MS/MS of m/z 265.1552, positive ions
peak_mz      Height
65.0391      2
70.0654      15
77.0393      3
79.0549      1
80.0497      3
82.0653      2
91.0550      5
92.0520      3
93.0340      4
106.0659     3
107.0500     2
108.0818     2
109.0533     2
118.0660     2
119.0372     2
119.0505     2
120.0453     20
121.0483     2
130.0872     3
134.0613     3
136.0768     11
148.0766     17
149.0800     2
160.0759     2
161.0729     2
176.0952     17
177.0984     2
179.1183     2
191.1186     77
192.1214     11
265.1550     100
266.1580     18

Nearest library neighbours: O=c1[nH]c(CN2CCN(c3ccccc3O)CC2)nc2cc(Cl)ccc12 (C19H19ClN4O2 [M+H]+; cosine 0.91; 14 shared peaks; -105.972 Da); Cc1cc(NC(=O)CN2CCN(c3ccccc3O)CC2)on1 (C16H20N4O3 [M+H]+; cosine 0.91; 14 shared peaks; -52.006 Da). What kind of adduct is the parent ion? [M+H]+. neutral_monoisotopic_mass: 264.1474. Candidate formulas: C7H20N8OS (-0.6 ppm), C14H20N2O3 (+2.0 ppm), C12H22F2N2S (+2.8 ppm), C9H21ClN6O (+5.2 ppm); 12 CHNOPSFCl formulas within 10 ppm. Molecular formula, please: C14H20N2O3. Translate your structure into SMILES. COC(=O)CCN1CCN(c2ccccc2O)CC1. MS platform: Bruker timsTOF Pro 2. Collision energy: stepped 20/40/60 eV. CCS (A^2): 161.6.
